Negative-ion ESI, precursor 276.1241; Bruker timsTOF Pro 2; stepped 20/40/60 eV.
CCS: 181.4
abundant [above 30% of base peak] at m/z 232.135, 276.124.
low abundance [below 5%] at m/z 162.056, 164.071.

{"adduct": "[M-H]-", "neutral_mass": "277.1314", "formula": "C15H19NO4", "fragments": "232.135 C14H18NO2-", "smiles": "O=C(O)c1ccc(C(=O)NCCOC2CCCC2)cc1"}
